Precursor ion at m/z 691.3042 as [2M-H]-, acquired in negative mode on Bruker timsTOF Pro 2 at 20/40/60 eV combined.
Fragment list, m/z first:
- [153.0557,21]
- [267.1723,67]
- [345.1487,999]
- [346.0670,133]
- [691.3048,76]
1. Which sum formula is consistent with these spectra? C15H26N2O5S
2. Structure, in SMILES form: CN(C1CCN(C(=O)C2CCCC(C(=O)O)C2)CC1)S(C)(=O)=O
